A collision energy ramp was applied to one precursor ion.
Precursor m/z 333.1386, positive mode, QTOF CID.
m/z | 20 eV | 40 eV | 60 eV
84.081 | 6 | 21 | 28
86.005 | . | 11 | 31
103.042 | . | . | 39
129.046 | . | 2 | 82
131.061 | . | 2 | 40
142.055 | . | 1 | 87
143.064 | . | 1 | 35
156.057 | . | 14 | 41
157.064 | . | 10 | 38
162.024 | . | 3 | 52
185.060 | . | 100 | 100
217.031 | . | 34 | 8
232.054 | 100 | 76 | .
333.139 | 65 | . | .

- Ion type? [M+H]+
- Fragmentation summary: 232.054 C11H10N3OS+, 156.057 C9H6N3+, 84.081 C5H10N+
- Identify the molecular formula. C16H20N4O2S
- Proposed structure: CSc1cnn(-c2ccccc2)c1NC(=O)N1CCC(O)CC1
